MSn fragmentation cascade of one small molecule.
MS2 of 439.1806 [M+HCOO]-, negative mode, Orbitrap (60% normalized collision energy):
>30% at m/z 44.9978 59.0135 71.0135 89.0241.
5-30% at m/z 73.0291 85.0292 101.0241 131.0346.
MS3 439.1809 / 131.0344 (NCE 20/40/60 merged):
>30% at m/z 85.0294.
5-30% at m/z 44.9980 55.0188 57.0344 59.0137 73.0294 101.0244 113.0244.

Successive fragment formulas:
C18H31O12-, minus C13H24O8 gives C5H7O4-
1. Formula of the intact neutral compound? C17H30O10
2. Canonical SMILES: CCC=CCCOC1OC(COC2OCC(O)C(O)C2O)C(O)C(O)C1O
3. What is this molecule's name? (Z)-3-Hexenylvicianoside
